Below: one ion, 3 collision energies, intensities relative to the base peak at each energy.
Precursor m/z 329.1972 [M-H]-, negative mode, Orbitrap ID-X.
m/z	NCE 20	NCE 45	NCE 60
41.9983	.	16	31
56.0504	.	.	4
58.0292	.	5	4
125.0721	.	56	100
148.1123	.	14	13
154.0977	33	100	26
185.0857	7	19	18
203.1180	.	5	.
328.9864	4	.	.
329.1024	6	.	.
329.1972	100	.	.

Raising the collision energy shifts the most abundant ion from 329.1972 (C18H25N4O2-) to 125.0721 (C6H9N2O-).
{"fragments": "154.0977 C7H12N3O-, 148.1123 C10H14N-, 125.0721 C6H9N2O-, 41.9983 CNO-", "formula": "C18H26N4O2", "smiles": "CC(C)(C)c1ccc(NC(=O)N2CC(N3CCNC(=O)C3)C2)cc1", "name": "N-(4-Tert-butylphenyl)-3-(3-oxopiperazin-1-yl)azetidine-1-carboxamide"}
